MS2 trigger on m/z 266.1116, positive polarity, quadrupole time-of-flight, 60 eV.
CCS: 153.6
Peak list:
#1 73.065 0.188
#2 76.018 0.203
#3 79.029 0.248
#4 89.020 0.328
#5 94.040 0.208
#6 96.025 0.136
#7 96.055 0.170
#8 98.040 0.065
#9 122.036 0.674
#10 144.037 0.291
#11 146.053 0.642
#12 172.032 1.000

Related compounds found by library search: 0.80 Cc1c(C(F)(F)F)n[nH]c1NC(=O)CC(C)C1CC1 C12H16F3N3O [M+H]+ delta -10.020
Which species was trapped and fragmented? [M+H]+
Formulas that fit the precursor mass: C10H14F3N3O2 (+1.9 ppm), C5H15ClF3N7 (+5.2 ppm), C12H15N3O4 (-7.3 ppm), C12H21ClFNS (-9.1 ppm); 14 CHNOPSFCl formulas within 10 ppm
MolecularFormula: C10H14F3N3O2
How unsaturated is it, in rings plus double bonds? 4
Connectivity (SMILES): CCC(OC)C(=O)Nc1[nH]nc(C(F)(F)F)c1C
What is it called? 2-methoxy-N-[4-methyl-3-(trifluoromethyl)-1H-pyrazol-5-yl]butanamide
